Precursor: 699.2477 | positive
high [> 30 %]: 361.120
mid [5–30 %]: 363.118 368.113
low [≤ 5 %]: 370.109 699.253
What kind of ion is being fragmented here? [2M+Na]+. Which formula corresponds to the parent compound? C16H22N2O4S. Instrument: Bruker timsTOF Pro 2. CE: 20 eV. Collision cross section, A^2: 265.2.
